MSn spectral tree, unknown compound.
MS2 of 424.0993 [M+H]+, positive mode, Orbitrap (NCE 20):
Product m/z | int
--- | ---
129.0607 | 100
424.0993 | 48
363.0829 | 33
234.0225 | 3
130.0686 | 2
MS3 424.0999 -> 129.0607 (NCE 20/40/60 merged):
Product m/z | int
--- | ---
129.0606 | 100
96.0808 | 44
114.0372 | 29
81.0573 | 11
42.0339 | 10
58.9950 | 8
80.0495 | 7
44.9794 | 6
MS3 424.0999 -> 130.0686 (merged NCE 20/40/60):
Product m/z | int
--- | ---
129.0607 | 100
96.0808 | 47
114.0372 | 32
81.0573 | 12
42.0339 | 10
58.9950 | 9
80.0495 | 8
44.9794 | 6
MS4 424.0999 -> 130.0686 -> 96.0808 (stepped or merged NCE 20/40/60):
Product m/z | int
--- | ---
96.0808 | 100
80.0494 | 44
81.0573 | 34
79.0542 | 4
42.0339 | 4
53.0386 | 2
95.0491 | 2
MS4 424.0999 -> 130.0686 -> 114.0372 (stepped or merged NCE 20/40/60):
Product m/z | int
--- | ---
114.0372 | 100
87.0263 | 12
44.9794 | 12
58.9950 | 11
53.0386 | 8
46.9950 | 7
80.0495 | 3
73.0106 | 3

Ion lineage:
C18H22N3O5S2+ -(C12H11N2O5S)-> C6H11NS+
C18H22N3O5S2+ -(C12H10N2O5S)-> C6H12NS+ -(H2S)-> C6H10N+
C18H22N3O5S2+ -(C12H10N2O5S)-> C6H12NS+ -(CH4)-> C5H8NS+
Q: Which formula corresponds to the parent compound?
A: C18H21N3O5S2
Q: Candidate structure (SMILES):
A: c1(Oc2ccc(S(=O)(=O)N3CCSC(C)(C)C3C(=O)NO)cc2)ccncc1
Q: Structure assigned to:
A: Prinomastat
